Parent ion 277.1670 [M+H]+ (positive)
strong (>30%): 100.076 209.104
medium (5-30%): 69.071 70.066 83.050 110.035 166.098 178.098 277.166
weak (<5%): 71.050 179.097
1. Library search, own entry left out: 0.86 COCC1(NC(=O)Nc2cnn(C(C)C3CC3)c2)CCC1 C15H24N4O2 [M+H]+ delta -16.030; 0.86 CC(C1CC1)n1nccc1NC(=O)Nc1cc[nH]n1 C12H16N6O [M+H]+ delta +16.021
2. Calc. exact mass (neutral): 276.1586
3. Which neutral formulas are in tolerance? C11H21FN4O3 (-0.2 ppm), C12H25N2O3P (-2.0 ppm), C14H20N4O2 (+4.0 ppm), C14H28OS2 (+5.7 ppm), C9H21ClN8 (+7.1 ppm); 10 CHNOPSFCl formulas within 10 ppm
4. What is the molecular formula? C14H20N4O2
5. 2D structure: CC(C1CC1)n1cc(NC(=O)NC2C3COCC32)cn1
6. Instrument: Bruker timsTOF Pro 2
7. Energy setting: 20 eV
8. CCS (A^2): 172.9
